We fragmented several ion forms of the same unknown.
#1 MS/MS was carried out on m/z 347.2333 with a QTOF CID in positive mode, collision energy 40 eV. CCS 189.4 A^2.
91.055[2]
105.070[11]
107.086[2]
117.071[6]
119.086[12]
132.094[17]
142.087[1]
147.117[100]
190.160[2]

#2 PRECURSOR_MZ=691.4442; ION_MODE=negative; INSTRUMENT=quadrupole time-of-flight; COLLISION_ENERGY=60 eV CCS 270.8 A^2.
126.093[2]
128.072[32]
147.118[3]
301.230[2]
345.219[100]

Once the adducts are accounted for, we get 346.2260 from 347.2333 as [M+H]+; 346.2257 from 691.4442 as [2M-H]-.
formula: C20H30N2O3
fragments: from the [2M-H]- precursor, 345.219 C20H29N2O3-, 147.118 C11H15-, 128.072 C6H10NO2-
smiles: CN(CC(=O)N1CCC(C(=O)O)CC1)Cc1ccc(C(C)(C)C)cc1
